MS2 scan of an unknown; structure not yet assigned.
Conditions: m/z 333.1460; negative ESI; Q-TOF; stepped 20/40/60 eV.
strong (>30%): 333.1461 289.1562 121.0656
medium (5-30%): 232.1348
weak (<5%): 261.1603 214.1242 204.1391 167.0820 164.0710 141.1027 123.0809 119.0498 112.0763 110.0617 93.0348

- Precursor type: [M-H]-
- Formula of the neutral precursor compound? C17H22N2O5
- Best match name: (2S,5S)-5-(methylcarbamoyl)-1-(4,5,6,7-tetrahydro-2-benzofuran-1-carbonyl)piperidine-2-carboxylic acid
- Can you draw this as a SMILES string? C1CC(C(=O)NC)CN(C(=O)c2occ3c2CCCC3)C1C(=O)O
